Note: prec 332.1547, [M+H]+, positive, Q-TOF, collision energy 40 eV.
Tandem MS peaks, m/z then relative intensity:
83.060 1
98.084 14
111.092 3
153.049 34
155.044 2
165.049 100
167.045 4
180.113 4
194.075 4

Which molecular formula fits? C16H21N5OS. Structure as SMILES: Cc1cn2c(CN3CCN(Cc4ccon4)CC3)c(C)nc2s1. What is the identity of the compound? 1-({2,6-dimethylimidazo[2,1-b][1,3]thiazol-5-yl}methyl)-4-[(1,2-oxazol-3-yl)methyl]piperazine.
